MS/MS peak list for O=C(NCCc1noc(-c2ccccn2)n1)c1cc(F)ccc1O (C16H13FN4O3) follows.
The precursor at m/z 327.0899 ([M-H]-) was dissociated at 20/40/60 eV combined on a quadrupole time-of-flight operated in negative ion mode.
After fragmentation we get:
327.090 999
146.036 497
171.067 325
154.031 272
309.079 217
189.078 181
111.025 152
136.020 146
